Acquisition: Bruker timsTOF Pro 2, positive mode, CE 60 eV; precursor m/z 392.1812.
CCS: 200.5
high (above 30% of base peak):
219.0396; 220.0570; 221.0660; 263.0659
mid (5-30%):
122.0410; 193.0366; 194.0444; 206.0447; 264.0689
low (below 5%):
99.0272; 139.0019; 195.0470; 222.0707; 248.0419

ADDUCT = [M+H]+
NEUTRAL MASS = 391.1730
PRECURSOR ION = C20H27FN3O2S+
FRAGMENTS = 263.0659 C13H12FN2OS+; 219.0396 C11H8FN2S+; 206.0447 C11H9FNS+; 194.0444 C10H9FNS+
FORMULA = C20H26FN3O2S
RDBE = 9
GROUPS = methoxy; urea; benzene ring; piperidine; thiazole; aryl fluoride
SMILES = COCC1CCN(C(=O)NC(C)c2sc(-c3ccc(F)cc3)nc2C)CC1
